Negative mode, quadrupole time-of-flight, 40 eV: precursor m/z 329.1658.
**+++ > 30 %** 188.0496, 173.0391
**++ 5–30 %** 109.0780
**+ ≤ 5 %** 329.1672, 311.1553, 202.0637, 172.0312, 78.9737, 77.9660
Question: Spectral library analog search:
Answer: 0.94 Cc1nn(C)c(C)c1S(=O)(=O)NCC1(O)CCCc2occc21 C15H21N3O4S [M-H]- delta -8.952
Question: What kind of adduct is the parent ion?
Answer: [M-H]-
Question: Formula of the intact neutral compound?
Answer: C14H26N4O3S
Question: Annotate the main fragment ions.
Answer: 188.0496 C6H10N3O2S-, 173.0391 C6H9N2O2S-, 109.0780 C6H9N2-
Question: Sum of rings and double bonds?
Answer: 4
Question: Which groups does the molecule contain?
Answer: alcohol; tertiary amine; sulfonamide; piperidine; pyrazole
Question: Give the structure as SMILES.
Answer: Cc1nn(C)c(C)c1S(=O)(=O)NCC(O)CN1CCCCC1
